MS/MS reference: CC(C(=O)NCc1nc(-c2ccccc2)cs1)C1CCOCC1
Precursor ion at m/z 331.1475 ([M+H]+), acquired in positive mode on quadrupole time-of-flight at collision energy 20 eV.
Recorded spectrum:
strong (>30%): 191.064 [C10H11N2S+] 331.148 [C18H23N2O2S+]
medium (5-30%): 83.049 [C5H7O+] 97.065 [C6H9O+] 113.097 [C7H13O+] 141.092 [C8H13O2+] 174.038 [C10H8NS+]
weak (<5%): 95.086 [C7H11+]
CCS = 178.2
